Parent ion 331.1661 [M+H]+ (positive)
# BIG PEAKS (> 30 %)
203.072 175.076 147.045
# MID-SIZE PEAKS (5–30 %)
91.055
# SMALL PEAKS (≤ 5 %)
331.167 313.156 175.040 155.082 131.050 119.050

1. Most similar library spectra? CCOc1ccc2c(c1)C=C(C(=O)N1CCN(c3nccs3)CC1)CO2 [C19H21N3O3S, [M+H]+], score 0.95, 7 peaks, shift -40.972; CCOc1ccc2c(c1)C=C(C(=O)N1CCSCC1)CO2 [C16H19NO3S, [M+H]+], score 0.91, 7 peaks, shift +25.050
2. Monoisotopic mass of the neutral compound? 330.1580
3. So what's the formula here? C18H22N2O4
4. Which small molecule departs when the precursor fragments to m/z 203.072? C6H12N2O
5. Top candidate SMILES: O(CC)c1ccc2c(c1)C=C(C(=O)NC1CCCCNC1=O)CO2
6. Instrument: Bruker timsTOF Pro 2
7. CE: 20/40/60 eV combined
8. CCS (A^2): 185.6
